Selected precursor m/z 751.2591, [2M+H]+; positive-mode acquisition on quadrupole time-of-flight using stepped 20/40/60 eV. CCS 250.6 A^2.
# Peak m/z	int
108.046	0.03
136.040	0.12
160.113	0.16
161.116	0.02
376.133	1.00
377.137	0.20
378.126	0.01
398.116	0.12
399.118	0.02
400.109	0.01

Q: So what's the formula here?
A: C18H21N3O4S
Q: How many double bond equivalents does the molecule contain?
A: 10
Q: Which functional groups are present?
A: amide, methoxy, sulfonamide, benzene ring, pyridine, pyrrolidine
Q: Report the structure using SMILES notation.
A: COc1cccnc1C(=O)NCc1ccc(S(=O)(=O)N2CCCC2)cc1
Q: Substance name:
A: 3-methoxy-N-{[4-(pyrrolidine-1-sulfonyl)phenyl]methyl}pyridine-2-carboxamide
